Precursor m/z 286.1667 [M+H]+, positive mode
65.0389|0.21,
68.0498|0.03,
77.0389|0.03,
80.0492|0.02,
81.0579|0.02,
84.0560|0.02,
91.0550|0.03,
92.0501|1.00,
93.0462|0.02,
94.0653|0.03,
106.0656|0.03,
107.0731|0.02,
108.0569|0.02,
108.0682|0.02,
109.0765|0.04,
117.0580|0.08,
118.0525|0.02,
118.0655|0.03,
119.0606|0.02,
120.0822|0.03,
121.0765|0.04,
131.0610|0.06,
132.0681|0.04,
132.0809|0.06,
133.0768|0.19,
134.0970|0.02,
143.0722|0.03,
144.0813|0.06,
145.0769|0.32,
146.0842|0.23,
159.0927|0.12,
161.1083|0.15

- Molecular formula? C15H19N5O
- Which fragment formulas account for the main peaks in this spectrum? 146.0842 C9H10N2+, 145.0769 C9H9N2+, 92.0501 C6H6N+
- Which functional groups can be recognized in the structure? amide; pyridine; pyrrolidine; pyrazole
- Any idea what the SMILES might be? C1(n2ccc(NC(C)=O)n2)CCN(c2cccc(C)n2)C1
- MS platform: Bruker timsTOF Pro 2
- Which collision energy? 60 eV
- Collision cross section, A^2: 159.3
